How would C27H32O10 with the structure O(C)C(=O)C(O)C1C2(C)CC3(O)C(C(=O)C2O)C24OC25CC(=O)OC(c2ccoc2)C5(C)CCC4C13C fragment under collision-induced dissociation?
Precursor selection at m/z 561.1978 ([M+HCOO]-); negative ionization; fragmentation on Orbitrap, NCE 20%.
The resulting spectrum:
* 137.0607=66% = C8H9O2-
* 191.0710=24% = C11H11O3-
* 209.0813=100% = C11H13O4-
* 237.0759=25% = C12H13O5-
* 245.0809=53% = C14H13O4-
* 455.1691=30% = C25H27O8-
* 483.1639=52% = C26H27O9-
* 515.1902=98% = C27H31O10-
